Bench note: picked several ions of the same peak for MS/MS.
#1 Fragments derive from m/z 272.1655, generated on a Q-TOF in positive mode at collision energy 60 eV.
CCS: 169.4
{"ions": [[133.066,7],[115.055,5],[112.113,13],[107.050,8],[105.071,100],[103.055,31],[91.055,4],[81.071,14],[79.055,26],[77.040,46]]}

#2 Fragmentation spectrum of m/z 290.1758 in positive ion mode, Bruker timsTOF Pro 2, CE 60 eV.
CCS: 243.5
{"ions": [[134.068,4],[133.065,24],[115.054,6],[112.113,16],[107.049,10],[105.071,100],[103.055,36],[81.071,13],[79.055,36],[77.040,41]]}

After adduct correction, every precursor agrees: 289.1688 from 272.1655 as [M+H-H2O]+; 289.1685 from 290.1758 as [M+H]+.
1. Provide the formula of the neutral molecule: C17H23NO3
2. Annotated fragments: from the [M+H-H2O]+ precursor, 105.071 C8H9+; 103.055 C8H7+; 81.071 C6H9+; 79.055 C6H7+; 77.040 C6H5+
3. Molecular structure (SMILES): CN(CC1(O)CCCC1)C(=O)C1CCc2ccccc2O1
